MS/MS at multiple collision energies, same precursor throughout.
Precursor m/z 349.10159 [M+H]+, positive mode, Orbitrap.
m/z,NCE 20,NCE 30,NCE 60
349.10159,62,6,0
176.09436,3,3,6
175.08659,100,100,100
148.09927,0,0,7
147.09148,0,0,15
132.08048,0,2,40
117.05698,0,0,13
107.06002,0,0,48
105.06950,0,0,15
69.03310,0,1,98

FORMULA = C17H17FN2O3S
SMILES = Cc1cc(S(=O)(=O)Nc2ccc(N3CCCC3=O)cc2)ccc1F
